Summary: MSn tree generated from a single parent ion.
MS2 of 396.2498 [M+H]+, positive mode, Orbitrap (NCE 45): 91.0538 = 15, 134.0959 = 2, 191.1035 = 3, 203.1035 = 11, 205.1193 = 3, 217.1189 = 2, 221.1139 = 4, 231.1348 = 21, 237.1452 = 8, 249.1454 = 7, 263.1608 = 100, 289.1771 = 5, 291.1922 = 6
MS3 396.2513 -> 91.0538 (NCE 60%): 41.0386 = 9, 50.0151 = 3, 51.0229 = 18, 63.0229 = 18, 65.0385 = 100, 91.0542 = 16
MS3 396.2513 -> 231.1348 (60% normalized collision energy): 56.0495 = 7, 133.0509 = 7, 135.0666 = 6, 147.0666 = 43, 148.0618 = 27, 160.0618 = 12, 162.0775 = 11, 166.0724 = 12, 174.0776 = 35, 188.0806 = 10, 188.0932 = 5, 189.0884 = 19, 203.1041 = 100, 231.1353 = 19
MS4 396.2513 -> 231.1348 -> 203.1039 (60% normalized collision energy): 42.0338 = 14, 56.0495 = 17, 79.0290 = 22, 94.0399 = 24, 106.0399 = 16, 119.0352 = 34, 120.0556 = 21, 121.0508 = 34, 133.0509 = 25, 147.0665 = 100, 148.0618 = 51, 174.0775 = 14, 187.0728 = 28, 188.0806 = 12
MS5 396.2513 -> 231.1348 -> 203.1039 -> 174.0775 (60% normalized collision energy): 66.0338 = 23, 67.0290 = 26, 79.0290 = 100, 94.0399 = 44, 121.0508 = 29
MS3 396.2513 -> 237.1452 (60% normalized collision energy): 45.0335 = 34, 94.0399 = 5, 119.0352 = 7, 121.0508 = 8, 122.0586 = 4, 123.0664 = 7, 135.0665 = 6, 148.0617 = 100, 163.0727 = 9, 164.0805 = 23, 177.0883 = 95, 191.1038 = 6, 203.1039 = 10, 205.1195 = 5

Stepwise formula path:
C21H30N7O+ -(C14H23N7O)-> C7H7+
C21H30N7O+ -(C10H15NO)-> C11H15N6+ -(C2H4)-> C9H11N6+ -(CH3N)-> C8H8N5+
C21H30N7O+ -(C11H13N)-> C10H17N6O+
{"formula": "C21H29N7O", "smiles": "n1cc2c(NCCCOC)nc(N3CCN(Cc4ccccc4)CC3)nc2n1C"}
